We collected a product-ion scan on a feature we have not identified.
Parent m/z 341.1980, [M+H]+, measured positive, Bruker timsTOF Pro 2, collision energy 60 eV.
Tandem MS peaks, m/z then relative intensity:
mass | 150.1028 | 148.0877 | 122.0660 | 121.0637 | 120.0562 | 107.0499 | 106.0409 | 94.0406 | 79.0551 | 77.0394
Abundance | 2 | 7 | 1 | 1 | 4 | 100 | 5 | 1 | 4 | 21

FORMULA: C19H24N4O2
NAME: N-{[4-(propan-2-yloxy)phenyl]methyl}-2-(pyrrolidin-1-yl)pyrimidine-4-carboxamide
SMILES: C1CCCN1c1nccc(C(=O)NCc2ccc(OC(C)C)cc2)n1
